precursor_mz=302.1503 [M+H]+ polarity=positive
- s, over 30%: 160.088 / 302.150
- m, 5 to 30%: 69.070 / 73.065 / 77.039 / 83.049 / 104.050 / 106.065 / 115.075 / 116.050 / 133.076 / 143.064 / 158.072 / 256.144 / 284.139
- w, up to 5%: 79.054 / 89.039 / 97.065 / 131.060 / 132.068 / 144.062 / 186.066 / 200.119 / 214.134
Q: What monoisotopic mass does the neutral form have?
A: 301.1426
Q: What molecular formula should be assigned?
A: C16H19N3O3
Q: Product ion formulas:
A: 284.139 C16H18N3O2+; 160.088 C9H10N3+; 158.072 C9H8N3+; 83.049 C5H7O+; 73.065 C4H9O+
Q: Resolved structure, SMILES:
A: CC(C)(CC(=O)O)CC(=O)Nc1cnn(-c2ccccc2)c1
Q: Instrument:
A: Bruker timsTOF Pro 2
Q: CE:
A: 20/40/60 eV combined
Q: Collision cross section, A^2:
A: 176.1
